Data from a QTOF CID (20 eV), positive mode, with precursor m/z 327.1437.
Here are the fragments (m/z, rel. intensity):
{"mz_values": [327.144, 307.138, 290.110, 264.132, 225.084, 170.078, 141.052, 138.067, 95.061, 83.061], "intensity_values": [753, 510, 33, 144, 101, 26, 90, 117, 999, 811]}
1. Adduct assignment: [M+H]+
2. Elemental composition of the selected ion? C15H18F3N4O+
3. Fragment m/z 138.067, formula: C6H8N3O+
4. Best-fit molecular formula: C15H17F3N4O
5. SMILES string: Cc1cc(C(F)(F)F)ccc1CNC(=O)NCc1cnn(C)c1
6. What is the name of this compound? 3-[(1-methyl-1H-pyrazol-4-yl)methyl]-1-{[2-methyl-4-(trifluoromethyl)phenyl]methyl}urea
